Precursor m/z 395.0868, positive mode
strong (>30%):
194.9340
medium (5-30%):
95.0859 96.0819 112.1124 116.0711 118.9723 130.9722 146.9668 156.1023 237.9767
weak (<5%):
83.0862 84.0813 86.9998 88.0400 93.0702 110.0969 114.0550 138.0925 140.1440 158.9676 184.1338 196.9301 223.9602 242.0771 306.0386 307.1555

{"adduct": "[M+H]+", "neutral_mass": "394.0788", "candidate_formulas": "C16H18F4N2OS2 (-0.4 ppm), C15H23ClN2O4S2 (+1.9 ppm), C8H18Cl2F2N10S (+3.4 ppm), C16H15F5N2O2S (+5.3 ppm), C15H24Cl2N4S2 (-6.1 ppm); 211 CHNOPSFCl formulas within 10 ppm", "formula": "C15H23ClN2O4S2", "precursor_ion": "C15H24ClN2O4S2+", "fragments": "237.9767 C7H9ClNO2S2+, 194.9340 C5H4ClO2S2+, 156.1023 C8H14NO2+, 112.1124 C7H14N+, 95.0859 C7H11+", "smiles": "N1(C(=O)OCC)CCC(C(C)NS(=O)(=O)c2cc(C)c(Cl)s2)CC1", "instrument": "Bruker timsTOF Pro 2", "collision_energy": "40 eV", "ccs": "182.5"}
